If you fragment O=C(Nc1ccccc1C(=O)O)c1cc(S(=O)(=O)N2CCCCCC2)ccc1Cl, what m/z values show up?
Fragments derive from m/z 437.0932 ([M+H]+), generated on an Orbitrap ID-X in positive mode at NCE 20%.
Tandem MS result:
DOMINANT, > 30 %: [120.0439 [C7H6NO+]; 300.0457 [C13H15ClNO3S+]]
INTERMEDIATE, 5–30 %: [419.0831 [C20H20ClN2O4S+]]
